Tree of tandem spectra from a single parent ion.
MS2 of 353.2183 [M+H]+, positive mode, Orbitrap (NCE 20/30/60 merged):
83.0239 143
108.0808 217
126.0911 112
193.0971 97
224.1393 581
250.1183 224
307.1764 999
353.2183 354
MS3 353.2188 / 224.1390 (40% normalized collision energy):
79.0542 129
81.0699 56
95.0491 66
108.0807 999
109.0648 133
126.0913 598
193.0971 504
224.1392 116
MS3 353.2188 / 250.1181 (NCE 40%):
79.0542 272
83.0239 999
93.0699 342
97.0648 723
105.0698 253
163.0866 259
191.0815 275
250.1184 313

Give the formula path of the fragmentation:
C17H29N4O4+, minus C6H11NO2 gives C11H18N3O2+
C17H29N4O4+, minus C5H13NO gives C12H16N3O3+
Formula: C17H28N4O4
Class: Organoheterocyclic compounds > Pyrrolidines
Smiles: CCOCCCNC(=O)N1CC(c2nc(C)no2)C2(CCOCC2)C1
